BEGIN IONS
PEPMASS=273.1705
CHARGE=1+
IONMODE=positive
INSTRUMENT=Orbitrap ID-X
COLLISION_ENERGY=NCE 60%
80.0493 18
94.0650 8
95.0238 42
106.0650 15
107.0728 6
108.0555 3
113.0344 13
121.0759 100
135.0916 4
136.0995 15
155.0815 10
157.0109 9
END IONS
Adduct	[M+H]+
Neutral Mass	272.1637
Fragments	121.0759 C7H9N2+; 95.0238 C4H3N2O+; 80.0493 C5H6N+
Formula	C15H20N4O
Groups	amide, pyridine, pyrazole
Smiles	c1(C(=O)N(C)C(C)c2ccncc2)ccn(C(C)C)n1
Name	N-methyl-1-(propan-2-yl)-N-[1-(pyridin-4-yl)ethyl]-1H-pyrazole-3-carboxamide
